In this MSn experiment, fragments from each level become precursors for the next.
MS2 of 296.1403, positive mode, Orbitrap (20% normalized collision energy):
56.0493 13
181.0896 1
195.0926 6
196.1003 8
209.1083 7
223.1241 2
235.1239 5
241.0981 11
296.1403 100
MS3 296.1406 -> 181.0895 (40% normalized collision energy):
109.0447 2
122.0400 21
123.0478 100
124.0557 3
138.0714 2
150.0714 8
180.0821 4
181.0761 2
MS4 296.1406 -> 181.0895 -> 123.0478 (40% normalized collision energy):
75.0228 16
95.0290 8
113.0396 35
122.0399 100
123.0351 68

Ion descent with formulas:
C14H19FN3O3+ -(C4H7N2O2)-> C10H12FNO+ -(C3H6O)-> C7H6FN+
Anyone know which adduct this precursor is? [M+H]+. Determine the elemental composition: C14H18FN3O3. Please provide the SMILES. NCC1CN(c2ccc(N3CCOCC3)c(F)c2)C(=O)O1.
